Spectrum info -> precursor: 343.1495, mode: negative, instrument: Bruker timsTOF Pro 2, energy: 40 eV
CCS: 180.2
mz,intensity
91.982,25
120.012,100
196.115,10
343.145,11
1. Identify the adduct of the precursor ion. [M-H]-
2. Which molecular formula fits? C16H25FN2O3S
3. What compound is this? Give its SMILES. O=C(NCCN1CCCS1(=O)=O)C12CC3CC(CC(F)(C3)C1)C2
4. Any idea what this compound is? N-[2-(1,1-dioxo-1lambda6,2-thiazolidin-2-yl)ethyl]-3-fluoroadamantane-1-carboxamide
